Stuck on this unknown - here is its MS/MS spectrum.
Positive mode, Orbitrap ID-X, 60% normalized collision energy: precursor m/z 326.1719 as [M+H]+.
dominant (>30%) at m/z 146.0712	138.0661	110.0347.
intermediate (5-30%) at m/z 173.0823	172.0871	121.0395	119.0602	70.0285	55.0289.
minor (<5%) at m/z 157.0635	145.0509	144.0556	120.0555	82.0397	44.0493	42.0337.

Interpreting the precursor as [M+H]+ gives M = 326.1719 - 1.0073, i.e. 325.1646 Da.
We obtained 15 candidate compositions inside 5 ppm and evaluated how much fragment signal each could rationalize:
C16H27N3S2 -0.1 ppm, 49%
C8H20F5N7O -1.0 ppm, 14%
C16H19N7O -1.5 ppm, 100%
C15H23N3O5 +2.6 ppm, 84%
C13H25F2N3O2S +3.3 ppm, 8%
Checked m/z 173.0823 again - fits C9H9N4+ under C16H19N7O, nothing fits under C15H23N3O5.
Fragment-based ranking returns C16H19N7O; error = -1.5 ppm, RDBE = 11.
Annotated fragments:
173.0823 C9H9N4+, loss of C7H11N3O
172.0871 C10H10N3+, loss of C6H10N4O
146.0712 C8H8N3+, loss of C8H12N4O
138.0661 C6H8N3O+, loss of C10H12N4
121.0395 C6H5N2O+, loss of C10H15N5
119.0602 C7H7N2+, loss of C9H13N5O
110.0347 C4H4N3O+, loss of C12H16N4
70.0285 C3H4NO+, loss of C13H16N6
55.0289 C2H3N2+, loss of C14H17N5O
The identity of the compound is CCn1cc(NC(=O)N2CCN(c3ccc(C#N)cn3)CC2)cn1, formula C16H19N7O.
